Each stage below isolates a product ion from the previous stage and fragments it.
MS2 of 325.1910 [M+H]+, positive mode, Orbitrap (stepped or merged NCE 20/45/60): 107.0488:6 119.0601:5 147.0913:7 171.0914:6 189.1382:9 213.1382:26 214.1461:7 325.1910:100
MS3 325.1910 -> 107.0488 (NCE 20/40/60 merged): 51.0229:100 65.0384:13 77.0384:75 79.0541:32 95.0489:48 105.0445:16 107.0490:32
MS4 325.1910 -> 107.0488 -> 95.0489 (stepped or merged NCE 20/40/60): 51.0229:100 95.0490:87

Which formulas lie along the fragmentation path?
C20H25N2O2+ -(C13H18N2O)-> C7H7O+ -(C)-> C6H7O+
{"formula": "C20H24N2O2", "name": "N-[2-(4-methylpiperidin-1-yl)phenyl]-2-phenoxyacetamide", "smiles": "CC1CCN(c2ccccc2NC(=O)COc2ccccc2)CC1"}
